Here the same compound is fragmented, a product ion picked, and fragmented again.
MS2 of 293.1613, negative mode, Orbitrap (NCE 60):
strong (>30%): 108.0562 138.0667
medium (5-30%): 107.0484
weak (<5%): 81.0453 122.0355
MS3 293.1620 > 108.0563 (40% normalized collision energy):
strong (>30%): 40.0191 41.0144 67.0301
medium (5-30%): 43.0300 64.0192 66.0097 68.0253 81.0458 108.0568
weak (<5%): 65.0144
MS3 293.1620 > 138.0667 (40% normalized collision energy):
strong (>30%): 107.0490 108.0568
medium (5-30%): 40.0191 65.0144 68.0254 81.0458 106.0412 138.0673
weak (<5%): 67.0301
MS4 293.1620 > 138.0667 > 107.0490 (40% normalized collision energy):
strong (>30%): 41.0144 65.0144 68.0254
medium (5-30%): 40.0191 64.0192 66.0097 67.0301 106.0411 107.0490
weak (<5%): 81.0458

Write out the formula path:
C14H21N4O3- -(C9H15NO3)-> C5H6N3-
C14H21N4O3- -(C8H13NO2)-> C6H8N3O- -(CH3O)-> C5H5N3-
1. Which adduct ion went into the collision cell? [M-H]-
2. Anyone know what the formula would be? C14H22N4O3
3. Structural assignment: c1(NC(=O)NC2CCOC(C)(C)C2)cc(COC)ncn1
